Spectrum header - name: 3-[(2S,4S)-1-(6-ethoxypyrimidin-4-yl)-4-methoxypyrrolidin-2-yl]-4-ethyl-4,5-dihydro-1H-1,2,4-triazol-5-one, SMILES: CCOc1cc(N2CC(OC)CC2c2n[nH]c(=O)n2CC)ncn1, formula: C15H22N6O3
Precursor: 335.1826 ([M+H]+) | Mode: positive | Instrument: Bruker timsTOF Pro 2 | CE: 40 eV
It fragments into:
**DOMINANT [above 30% of base peak]** 162.067 [C8H8N3O+] / 194.094
**INTERMEDIATE [5-30%]** 124.042 / 136.052 [C6H6N3O+] / 164.083 / 168.078 / 190.099 / 222.124
**MINOR [below 5%]** 93.046 [C5H5N2+] / 118.031 / 135.056 [C7H7N2O+] / 307.152
